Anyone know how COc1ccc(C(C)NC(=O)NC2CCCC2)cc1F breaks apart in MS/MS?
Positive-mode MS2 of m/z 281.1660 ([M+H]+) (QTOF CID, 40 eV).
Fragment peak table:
major, above 30% of base peak: 138.048 [C8H7FO+]; 153.072 [C9H10FO+]. moderate, 5-30%: 103.055; 121.045 [C8H6F+]. minor, below 5%: 77.039 [C6H5+]; 101.039 [C8H5+]; 105.070 [C8H9+]; 109.045 [C7H6F+]; 118.042; 123.061 [C8H8F+]; 125.040 [C7H6FO+]; 129.103 [C6H13N2O+]; 133.065 [C9H9O+].
